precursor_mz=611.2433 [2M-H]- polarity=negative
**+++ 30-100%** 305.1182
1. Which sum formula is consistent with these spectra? C12H22N2O5S
2. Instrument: Bruker timsTOF Pro 2
3. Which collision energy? 20 eV
4. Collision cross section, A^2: 235.3
